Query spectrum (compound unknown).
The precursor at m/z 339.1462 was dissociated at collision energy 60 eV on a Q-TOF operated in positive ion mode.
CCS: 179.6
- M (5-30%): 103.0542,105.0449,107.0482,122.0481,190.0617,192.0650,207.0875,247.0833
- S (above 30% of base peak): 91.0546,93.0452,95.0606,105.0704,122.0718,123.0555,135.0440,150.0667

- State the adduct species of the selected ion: [M+H]+
- What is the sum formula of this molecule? C18H18N4O3
- Candidate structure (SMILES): Cn1c(=O)c2cc(NC(=O)CCc3ccccc3)cnc2n(C)c1=O
